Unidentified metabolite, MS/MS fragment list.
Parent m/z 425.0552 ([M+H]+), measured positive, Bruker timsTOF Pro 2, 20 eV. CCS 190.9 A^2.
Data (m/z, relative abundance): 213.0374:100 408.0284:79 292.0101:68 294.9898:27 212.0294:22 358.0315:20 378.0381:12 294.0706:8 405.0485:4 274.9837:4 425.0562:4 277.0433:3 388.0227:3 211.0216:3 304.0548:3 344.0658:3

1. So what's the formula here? C17H14F2N4O3S2
2. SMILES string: c1(NC(=O)c2ccccc2Sc2ccc(S(N)(=O)=O)cc2)cnn(C(F)F)c1
